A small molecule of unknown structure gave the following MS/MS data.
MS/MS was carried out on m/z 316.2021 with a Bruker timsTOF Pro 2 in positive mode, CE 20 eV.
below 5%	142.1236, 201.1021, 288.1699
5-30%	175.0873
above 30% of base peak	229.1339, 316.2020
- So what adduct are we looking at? [M+H]+
- Computed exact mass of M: 315.1947
- Looking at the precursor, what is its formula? C18H26N3O2+
- Major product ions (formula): 229.1339 C14H17N2O+, 201.1021 C12H13N2O+, 175.0873 C10H11N2O+
- Interpret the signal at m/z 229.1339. C14H17N2O+
- Which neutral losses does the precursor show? C4H9NO (morpholine) to 229.1339
- Formula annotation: C18H25N3O2
- What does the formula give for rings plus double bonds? 8
- Which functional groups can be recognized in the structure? tertiary amine, nitrile, benzene ring, morpholine, pyrrolidine
- Structural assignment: CC1C(N2CCOCC2)CCN1CCOc1ccccc1C#N
